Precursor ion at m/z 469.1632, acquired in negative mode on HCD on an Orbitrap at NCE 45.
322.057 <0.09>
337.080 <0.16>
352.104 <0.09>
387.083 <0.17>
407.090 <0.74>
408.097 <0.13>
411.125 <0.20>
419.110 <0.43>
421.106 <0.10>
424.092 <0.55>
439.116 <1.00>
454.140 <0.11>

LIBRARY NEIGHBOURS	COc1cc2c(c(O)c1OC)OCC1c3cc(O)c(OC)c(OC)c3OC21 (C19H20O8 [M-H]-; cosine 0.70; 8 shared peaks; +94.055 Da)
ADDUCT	[M-H]-
NEUTRAL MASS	470.1714
FORMULA	C22H23FN6O5
CLASS	Benzenoids > Benzene and substituted derivatives > Aniline and substituted anilines
SMILES	O1c2ccc(Nc3nc(Nc4cc(OC)c(OC)c(OC)c4)ncc3F)nc2NC(=O)C1(C)C
